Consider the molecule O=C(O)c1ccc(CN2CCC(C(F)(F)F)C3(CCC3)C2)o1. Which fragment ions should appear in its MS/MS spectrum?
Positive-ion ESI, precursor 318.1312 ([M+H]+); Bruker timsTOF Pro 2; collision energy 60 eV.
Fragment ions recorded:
large:
79.019, 97.029, 125.024
medium:
69.034
small:
81.034
Collision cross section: 167.8
